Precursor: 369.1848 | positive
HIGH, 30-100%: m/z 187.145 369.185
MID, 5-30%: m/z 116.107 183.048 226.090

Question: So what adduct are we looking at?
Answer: [M+H]+
Question: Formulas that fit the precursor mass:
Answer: C18H28N2O4S (+1.5 ppm), C21H25ClN4 (+2.0 ppm), C14H27F2N4O3P (-3.7 ppm), C10H24F4N6O4 (-5.4 ppm), C15H24N6O5 (-8.9 ppm); 65 CHNOPSFCl formulas within 10 ppm
Question: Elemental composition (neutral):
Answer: C18H28N2O4S
Question: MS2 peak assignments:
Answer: 226.090 C11H16NO2S+; 187.145 C9H19N2O2+; 183.048 C9H11O2S+; 116.107 C6H14NO+
Question: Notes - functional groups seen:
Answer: amide, sulfone, tertiary amine, benzene ring, morpholine
Question: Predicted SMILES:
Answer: CC(c1ccc(S(C)(=O)=O)cc1)N(C)CC(=O)N1CC(C)OC(C)C1
Question: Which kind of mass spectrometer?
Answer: Bruker timsTOF Pro 2
Question: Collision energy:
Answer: 20 eV
Question: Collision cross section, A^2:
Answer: 184.1
